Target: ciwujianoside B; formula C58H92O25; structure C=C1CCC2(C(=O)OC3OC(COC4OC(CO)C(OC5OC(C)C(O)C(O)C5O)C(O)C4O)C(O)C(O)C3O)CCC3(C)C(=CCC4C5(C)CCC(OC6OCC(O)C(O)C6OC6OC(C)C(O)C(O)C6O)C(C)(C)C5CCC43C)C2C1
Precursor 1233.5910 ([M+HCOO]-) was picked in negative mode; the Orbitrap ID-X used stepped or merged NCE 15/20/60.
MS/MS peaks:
(71.0133;714)
(73.0294;352)
(85.0287;457)
(101.0237;999)
(131.0346;347)
(161.0448;494)
(469.1559;680)
